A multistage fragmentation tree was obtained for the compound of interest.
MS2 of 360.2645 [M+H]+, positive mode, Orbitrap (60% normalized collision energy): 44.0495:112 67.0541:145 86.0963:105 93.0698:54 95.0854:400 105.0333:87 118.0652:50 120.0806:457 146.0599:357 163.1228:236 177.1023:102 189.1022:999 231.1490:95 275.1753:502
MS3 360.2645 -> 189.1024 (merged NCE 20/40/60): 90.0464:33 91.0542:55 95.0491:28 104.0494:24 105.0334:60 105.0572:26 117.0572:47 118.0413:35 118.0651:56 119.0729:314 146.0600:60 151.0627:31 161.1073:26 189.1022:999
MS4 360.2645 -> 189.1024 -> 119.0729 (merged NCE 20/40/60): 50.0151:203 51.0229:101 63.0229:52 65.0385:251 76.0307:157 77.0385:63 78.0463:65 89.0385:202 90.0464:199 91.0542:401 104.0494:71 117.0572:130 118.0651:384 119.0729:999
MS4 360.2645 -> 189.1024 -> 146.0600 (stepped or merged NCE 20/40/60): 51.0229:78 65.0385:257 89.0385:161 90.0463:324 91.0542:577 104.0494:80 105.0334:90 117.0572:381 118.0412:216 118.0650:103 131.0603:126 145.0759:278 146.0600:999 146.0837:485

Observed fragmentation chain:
C21H34N3O2+ -(C10H21NO)-> C11H13N2O+ -(C3H4NO)-> C8H9N+
C21H34N3O2+ -(C10H21NO)-> C11H13N2O+ -(C2H5N)-> C9H8NO+
formula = C21H33N3O2
smiles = CC(C)N1CCN(c2ccc(C(=O)NCC3CCCCC3O)cc2)CC1
